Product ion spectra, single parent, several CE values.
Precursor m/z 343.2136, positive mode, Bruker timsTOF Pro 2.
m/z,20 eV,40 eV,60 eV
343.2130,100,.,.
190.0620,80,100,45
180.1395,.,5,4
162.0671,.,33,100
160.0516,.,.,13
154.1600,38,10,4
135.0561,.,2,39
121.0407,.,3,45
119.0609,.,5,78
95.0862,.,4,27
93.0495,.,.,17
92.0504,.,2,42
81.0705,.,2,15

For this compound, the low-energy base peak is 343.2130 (C19H27N4O2+) and the high-energy base peak is 162.0671 (C8H8N3O+).
ADDUCT: [M+H]+
FRAGMENTS: 190.0620 C9H8N3O2+; 162.0671 C8H8N3O+; 160.0516 C8H6N3O+; 154.1600 C10H20N+; 135.0561 C7H7N2O+; 119.0609 C7H7N2+; 95.0862 C7H11+; 92.0504 C6H6N+
FORMULA: C19H26N4O2
SMILES: c1ccoc1-c1cc(NC(=O)N2CCCC3(CCCCC3)C2)n(C)n1
